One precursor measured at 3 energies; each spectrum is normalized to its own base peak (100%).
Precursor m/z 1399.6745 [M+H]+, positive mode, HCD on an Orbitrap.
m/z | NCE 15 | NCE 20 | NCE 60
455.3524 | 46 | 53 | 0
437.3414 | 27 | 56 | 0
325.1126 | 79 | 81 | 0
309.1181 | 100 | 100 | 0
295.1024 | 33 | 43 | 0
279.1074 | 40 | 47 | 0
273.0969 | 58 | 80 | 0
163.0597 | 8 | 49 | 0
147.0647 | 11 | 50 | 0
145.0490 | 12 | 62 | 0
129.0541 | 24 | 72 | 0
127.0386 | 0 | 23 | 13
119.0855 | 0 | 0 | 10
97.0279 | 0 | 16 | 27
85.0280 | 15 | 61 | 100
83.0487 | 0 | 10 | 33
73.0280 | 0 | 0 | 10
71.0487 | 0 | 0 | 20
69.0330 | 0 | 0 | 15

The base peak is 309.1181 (C12H21O9+) when the collision energy is low and 85.0280 (C4H5O2+) when it is high.
Question: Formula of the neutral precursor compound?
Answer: C65H106O32
Question: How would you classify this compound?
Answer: Lipids and lipid-like molecules > Prenol lipids
Question: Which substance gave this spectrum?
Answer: Macranthoidin B
Question: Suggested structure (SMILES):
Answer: CC1OC(OC2C(OC3CCC4(C)C(CCC5(C)C4CC=C4C6CC(C)(C)CCC6(C(=O)OC6OC(COC7OC(CO)C(O)C(O)C7O)C(O)C(O)C6O)CCC45C)C3(C)CO)OCC(O)C2O)C(O)C(OC2OC(CO)C(OC3OC(CO)C(O)C(O)C3O)C(O)C2O)C1O
